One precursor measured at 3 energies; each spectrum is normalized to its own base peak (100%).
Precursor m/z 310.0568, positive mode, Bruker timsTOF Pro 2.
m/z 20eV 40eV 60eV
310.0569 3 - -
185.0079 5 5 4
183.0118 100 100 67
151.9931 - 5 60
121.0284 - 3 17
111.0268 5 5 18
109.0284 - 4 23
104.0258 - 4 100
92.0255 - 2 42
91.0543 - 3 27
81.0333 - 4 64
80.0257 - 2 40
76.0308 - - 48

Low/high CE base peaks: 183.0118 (C8H7O3S+) / 104.0258 (C7H4O+).
- Ionized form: [M+H]+
- Formula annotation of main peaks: 183.0118 C8H7O3S+; 151.9931 C7H4O2S+; 111.0268 C6H7S+; 104.0258 C7H4O+; 76.0308 C6H4+
- Molecular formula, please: C14H15NO3S2
- Tentative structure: CS(=O)(=O)c1ccccc1C(=O)NCCc1cccs1
